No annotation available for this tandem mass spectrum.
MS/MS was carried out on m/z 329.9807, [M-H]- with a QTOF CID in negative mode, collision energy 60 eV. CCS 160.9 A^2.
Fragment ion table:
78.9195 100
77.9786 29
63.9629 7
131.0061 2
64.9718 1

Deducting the [M-H]- adduct from the precursor gives 329.9807 + 1.0073 = 330.9880 Da.
The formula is C12H14BrNO3S (+0.6 ppm, RDBE 6).
Sub-formulas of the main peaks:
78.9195 Br-, loss of C12H13NO3S; bromide
77.9786 CH2O2S-, loss of C11H11BrNO
63.9629 O2S-, loss of C12H13BrNO
Annotation: C#CC(C)NS(=O)(=O)Cc1cc(OC)ccc1Br, C12H14BrNO3S
